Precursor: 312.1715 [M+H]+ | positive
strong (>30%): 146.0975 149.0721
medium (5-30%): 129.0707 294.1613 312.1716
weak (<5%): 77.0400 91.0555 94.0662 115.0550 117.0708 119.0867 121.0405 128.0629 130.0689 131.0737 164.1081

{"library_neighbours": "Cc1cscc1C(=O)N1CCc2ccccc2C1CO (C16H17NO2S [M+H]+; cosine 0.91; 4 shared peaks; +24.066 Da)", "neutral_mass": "311.1634", "candidate_formulas": "C11H21N9S (+0.5 ppm), C18H21N3O2 (+2.7 ppm), C13H21F4N3O (+6.9 ppm); 25 CHNOPSFCl formulas within 10 ppm", "formula": "C18H21N3O2", "precursor_ion": "C18H22N3O2+", "diagnostic_ions": "91.0555 = benzyl/tropylium; 77.0400 = phenyl", "rdbe": "10", "groups": "amide; alcohol; benzene ring; pyrazole", "smiles": "C(O)C1c2ccccc2CCN1C(=O)c1[nH]nc2c1CCCC2", "instrument": "Bruker timsTOF Pro 2", "collision_energy": "20/40/60 eV combined", "ccs": "175.0"}
